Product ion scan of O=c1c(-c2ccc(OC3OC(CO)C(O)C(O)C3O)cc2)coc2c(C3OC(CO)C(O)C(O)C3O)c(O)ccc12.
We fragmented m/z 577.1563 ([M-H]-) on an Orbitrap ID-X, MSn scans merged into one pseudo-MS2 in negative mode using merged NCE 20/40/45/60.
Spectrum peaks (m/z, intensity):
+++ [over 30%]: 429.119 [C22H21O9-],295.061 [C17H11O5-],294.053 [C17H10O5-],267.066 [C16H11O4-],266.058 [C16H10O4-]. ++ [5 to 30%]: 457.114 [C23H21O10-],265.050 [C16H9O4-],237.056 [C15H9O3-],223.040 [C14H7O3-],222.068 [C15H10O2-],209.061 [C14H9O2-],208.053 [C14H8O2-],195.045,149.024 [C8H5O3-],132.022 [C8H4O2-],117.035 [C8H5O-],105.035 [C7H5O-],104.027 [C7H4O-]. + [up to 5%]: 238.063 [C15H10O3-],236.048 [C15H8O3-].
